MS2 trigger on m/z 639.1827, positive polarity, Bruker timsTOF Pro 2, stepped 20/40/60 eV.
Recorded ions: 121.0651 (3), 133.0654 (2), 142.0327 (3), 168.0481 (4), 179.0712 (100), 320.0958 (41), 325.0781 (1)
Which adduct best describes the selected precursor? [2M+H]+. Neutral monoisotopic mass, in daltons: 319.0878. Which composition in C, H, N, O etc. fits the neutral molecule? C16H17NO4S. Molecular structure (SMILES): CC(NC(=O)Cc1ccsc1)c1ccc(OCC(=O)O)cc1.
